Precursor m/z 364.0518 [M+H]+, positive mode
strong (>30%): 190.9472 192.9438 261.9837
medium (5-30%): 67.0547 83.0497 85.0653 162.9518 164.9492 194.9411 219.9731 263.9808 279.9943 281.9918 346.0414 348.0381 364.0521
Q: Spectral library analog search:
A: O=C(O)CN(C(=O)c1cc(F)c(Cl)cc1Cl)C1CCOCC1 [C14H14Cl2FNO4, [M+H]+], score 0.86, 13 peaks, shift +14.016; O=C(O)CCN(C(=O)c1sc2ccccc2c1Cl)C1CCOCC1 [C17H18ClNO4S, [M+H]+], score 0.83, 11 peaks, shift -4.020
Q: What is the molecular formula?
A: C15H16Cl2FNO4
Q: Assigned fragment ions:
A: 346.0414 C15H15Cl2FNO3+, 261.9837 C10H7Cl2FNO2+, 190.9472 C7H2Cl2FO+, 162.9518 C6H2Cl2F+, 83.0497 C5H7O+
Q: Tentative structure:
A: O=C(O)CCN(C(=O)c1cc(F)c(Cl)cc1Cl)C1CCOCC1
Q: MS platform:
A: Bruker timsTOF Pro 2
Q: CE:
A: 20/40/60 eV combined
Q: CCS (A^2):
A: 174.1
